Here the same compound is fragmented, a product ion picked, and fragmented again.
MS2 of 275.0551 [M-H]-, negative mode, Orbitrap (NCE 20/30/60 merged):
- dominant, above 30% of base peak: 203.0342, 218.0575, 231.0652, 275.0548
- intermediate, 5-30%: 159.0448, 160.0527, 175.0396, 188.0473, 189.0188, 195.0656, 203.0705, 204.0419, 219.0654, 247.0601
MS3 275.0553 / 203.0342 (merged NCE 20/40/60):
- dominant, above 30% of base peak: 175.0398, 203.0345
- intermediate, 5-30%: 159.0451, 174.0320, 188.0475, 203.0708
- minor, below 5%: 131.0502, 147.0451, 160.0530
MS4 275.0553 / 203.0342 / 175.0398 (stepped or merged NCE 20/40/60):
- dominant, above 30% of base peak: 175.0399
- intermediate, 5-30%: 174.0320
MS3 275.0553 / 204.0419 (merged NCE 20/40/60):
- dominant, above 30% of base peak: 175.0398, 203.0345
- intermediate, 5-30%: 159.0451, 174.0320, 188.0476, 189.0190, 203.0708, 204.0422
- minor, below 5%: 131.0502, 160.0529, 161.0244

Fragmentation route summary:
C14H11O6-, minus C3H4O2 gives C11H7O4-, minus CO gives C10H7O3-
C14H11O6-, minus C3H3O2 gives C11H8O4-
Formula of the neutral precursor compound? C14H12O6. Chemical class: Organoheterocyclic compounds > Benzofurans > Benzofuranones. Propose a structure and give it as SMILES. COc1cc(O)c2c(c1)C1(OC2=O)C(C)=CC(=O)C1O. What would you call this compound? Talaroflavone.
